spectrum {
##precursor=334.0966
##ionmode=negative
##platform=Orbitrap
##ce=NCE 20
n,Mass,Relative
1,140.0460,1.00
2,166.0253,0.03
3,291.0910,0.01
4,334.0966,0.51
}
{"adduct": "[M-H]-", "candidate_formulas": "C16H18ClN3O3 (+0.6 ppm), C9H24Cl2N5O2P (-1.8 ppm), C14H14FN5O4 (+2.7 ppm); 34 CHNOPSFCl formulas within 5 ppm", "formula": "C16H18ClN3O3", "fragments": "166.0253 C6H4N3O3-; 140.0460 C5H6N3O2-", "groups": "amide, benzene ring, pyrimidine, aryl chloride", "smiles": "CCCC(C(=O)NCc1cc(=O)[nH]c(=O)[nH]1)c1ccc(Cl)cc1"}
